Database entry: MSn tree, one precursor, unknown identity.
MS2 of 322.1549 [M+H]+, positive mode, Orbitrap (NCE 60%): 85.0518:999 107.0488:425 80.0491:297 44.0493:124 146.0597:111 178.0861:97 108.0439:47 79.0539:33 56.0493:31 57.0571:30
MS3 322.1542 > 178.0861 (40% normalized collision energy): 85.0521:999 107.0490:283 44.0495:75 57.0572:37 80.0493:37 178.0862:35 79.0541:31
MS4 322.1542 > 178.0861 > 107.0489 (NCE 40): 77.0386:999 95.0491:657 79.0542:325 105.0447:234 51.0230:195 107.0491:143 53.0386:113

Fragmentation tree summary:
C19H20N3O2+ -(C9H8N2)-> C10H12NO2+ -(C3H5NO)-> C7H7O+
1. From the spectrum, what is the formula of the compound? C19H19N3O2
2. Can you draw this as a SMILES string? O=C(COc1ccccc1)NCCn1cc(-c2ccccc2)cn1
